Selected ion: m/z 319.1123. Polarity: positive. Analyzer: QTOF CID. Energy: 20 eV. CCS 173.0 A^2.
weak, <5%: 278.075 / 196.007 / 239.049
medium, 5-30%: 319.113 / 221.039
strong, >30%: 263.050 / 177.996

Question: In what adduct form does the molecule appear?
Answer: [M+H]+
Question: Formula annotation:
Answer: C16H18N2O3S
Question: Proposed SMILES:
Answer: O=C(c1csc(-c2ccoc2)n1)N1CCOCC1CC1CC1
